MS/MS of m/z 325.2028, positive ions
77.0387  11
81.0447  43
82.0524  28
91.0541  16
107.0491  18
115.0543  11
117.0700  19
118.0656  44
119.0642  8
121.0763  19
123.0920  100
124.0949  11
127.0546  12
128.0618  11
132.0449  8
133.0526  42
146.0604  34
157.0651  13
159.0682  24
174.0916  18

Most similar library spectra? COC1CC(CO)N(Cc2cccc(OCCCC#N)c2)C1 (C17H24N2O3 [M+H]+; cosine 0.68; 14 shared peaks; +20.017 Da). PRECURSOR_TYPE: [M+H]+. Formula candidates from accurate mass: C16H33FOS2 (-0.5 ppm), C19H24N4O (+1.6 ppm), C11H28N6O3S (+3.6 ppm), C17H34Cl2O (-9.7 ppm); 25 CHNOPSFCl formulas within 10 ppm. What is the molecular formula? C19H24N4O. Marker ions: 91.0541 = benzyl/tropylium. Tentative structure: N#CCCCOc1cccc(CNCC2CCCn3ccnc32)c1. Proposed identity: 4-(3-{[({5H,6H,7H,8H-imidazo[1,2-a]pyridin-8-yl}methyl)amino]methyl}phenoxy)butanenitrile. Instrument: Bruker timsTOF Pro 2. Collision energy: 60 eV. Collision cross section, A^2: 174.1.
